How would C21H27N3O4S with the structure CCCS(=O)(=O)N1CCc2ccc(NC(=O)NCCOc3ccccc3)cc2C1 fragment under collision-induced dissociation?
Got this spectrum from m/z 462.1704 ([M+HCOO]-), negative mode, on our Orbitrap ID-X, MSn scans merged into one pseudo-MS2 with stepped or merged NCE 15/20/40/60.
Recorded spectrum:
strong (>30%): 93.0343 [C6H5O-]
medium (5-30%): 41.9983 [CNO-] 44.9977 63.9623 [O2S-] 65.0396 [C5H5-] 107.0170 [C3H7O2S-] 253.1013 [C12H17N2O2S-] 322.1224 [C15H20N3O3S-] 416.1644 [C21H26N3O4S-]
weak (<5%): 170.0723 [C10H8N3-] 278.0963 [C13H16N3O2S-]
